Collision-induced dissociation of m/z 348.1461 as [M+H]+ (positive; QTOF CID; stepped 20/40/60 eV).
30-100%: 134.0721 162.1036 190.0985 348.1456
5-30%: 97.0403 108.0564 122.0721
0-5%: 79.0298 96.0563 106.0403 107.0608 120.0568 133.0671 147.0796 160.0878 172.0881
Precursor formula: C19H18N5O2+
What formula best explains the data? C19H17N5O2
Assigned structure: c1cnc(N2CCCC(c3nc(-c4cc5ccccc5o4)no3)C2)nc1
